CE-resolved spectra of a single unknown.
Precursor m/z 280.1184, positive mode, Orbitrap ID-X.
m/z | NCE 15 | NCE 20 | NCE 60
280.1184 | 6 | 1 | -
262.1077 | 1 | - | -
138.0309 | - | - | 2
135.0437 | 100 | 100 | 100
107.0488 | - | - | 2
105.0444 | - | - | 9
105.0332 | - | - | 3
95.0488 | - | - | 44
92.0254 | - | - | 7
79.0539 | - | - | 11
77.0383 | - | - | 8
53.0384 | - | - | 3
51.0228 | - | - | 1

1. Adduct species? [M+H]+
2. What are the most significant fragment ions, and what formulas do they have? 135.0437 C8H7O2+; 95.0488 C6H7O+; 79.0539 C6H7+
3. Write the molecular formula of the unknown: C14H17NO5
4. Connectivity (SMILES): COc1ccccc1C(=O)N1CCOCC1CC(=O)O
